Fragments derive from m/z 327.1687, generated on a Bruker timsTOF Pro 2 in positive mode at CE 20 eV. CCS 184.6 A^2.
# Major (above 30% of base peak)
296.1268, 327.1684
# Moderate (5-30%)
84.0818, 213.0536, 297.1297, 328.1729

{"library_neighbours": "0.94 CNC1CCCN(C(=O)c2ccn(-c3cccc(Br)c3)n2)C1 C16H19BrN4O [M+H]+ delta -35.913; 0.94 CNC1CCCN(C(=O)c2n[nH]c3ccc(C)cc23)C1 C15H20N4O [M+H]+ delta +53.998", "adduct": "[M+H]+", "formula": "C17H21F3N2O", "fragments": "296.1268 C16H17F3NO+, 213.0536 C11H8F3O+, 84.0818 C5H10N+", "smiles": "CNC1CCCN(C(=O)C2CC2c2cccc(C(F)(F)F)c2)C1", "name": "N-methyl-1-{2-[3-(trifluoromethyl)phenyl]cyclopropanecarbonyl}piperidin-3-amine"}
